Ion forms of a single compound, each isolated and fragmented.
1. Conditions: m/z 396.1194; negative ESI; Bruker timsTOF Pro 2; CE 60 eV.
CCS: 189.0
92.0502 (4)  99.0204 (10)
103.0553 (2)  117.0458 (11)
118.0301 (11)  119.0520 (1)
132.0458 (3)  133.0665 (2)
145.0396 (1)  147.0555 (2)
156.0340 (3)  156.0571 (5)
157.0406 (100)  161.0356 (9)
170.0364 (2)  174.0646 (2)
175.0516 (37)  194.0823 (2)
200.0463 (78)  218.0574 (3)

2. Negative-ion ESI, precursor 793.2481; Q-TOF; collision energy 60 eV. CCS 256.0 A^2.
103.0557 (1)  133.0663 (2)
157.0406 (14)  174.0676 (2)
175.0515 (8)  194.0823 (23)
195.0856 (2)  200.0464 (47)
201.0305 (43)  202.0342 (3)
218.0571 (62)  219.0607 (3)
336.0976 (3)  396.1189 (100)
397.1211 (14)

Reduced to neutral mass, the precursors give 397.1267 from 396.1194 as [M-H]-, 397.1277 from 793.2481 as [2M-H]-.
Formula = C20H19N3O6
Fragments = from the [2M-H]- precursor, 396.1189 C20H18N3O6-; 218.0571 C10H8N3O3-; 201.0305 C10H5N2O3-; 200.0464 C10H6N3O2-; 194.0823 C10H12NO3-
Name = 3-[2-(2,4-dioxo-1,2,3,4-tetrahydroquinazolin-3-yl)acetamido]-3-(3-methoxyphenyl)propanoic acid
Smiles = COc1cccc(C(CC(=O)O)NC(=O)Cn2c(=O)[nH]c3ccccc3c2=O)c1
